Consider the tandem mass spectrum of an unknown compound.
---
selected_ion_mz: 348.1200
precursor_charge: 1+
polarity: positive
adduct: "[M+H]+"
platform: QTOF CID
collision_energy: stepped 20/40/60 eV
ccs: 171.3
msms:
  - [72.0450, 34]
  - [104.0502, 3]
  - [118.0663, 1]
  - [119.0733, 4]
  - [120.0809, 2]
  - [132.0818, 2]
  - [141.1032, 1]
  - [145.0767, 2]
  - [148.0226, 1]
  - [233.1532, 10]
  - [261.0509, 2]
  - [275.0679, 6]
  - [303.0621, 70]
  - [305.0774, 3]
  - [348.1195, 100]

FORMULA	C14H19F2N3O3S
SMILES	CN(C)C(=O)N1CCN(c2ccccc2S(=O)(=O)C(F)F)CC1
